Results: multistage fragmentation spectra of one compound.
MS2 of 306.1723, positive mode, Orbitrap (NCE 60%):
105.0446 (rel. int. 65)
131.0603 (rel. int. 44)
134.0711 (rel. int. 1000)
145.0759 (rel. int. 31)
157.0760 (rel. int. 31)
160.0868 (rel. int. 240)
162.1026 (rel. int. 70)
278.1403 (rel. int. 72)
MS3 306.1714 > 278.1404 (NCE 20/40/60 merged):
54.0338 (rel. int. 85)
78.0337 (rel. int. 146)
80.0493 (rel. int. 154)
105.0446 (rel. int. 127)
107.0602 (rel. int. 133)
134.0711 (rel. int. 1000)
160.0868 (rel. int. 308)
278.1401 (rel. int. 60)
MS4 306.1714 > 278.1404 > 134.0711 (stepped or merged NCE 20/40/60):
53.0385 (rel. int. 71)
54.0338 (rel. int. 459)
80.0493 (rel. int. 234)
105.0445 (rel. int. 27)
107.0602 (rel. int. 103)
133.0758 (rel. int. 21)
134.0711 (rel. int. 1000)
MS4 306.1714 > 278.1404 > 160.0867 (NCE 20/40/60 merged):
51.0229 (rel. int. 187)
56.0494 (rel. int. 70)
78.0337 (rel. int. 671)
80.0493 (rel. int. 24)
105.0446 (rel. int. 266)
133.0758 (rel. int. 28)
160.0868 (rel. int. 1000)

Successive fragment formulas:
C18H20N5+ -(C2H4)-> C16H16N5+ -(C9H8N2)-> C7H8N3+
C18H20N5+ -(C2H4)-> C16H16N5+ -(C7H6N2)-> C9H10N3+
Adduct	[M+H]+
Formula	C18H19N5
Smiles	c1ccc2c(c1)ncn2C1CN(c2cc(C3CCC3)ncn2)C1
